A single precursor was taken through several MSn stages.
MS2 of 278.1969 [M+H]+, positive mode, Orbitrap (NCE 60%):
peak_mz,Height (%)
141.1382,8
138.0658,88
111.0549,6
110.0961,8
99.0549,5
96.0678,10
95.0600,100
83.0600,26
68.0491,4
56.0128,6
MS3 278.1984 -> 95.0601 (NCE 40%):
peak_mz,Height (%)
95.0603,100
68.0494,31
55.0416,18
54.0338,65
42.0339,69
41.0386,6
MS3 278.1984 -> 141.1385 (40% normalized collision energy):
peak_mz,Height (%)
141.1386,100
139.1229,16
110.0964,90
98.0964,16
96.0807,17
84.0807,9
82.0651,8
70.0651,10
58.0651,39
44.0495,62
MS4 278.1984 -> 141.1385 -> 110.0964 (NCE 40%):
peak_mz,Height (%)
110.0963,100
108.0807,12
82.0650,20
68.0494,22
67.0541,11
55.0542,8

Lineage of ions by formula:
C14H24N5O+ -(C9H17N3O)-> C5H7N2+
C14H24N5O+ -(C6H7N3O)-> C8H17N2+ -(CH5N)-> C7H12N+
FORMULA	C14H23N5O
SMILES	CN1CC2CCCN(C(=O)NCc3cncn3C)C2C1
NAME	(4aS,7aS)-6-methyl-N-[(1-methyl-1H-imidazol-5-yl)methyl]-octahydro-1H-pyrrolo[3,4-b]pyridine-1-carboxamide
